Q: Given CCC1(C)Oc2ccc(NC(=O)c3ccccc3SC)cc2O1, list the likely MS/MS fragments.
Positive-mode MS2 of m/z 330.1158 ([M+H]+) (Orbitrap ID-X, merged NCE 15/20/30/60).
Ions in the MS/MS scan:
44.9791 24 CHS+
123.0260 10 C7H7S+
151.0210 100 C8H7OS+
330.1151 12 C18H20NO3S+
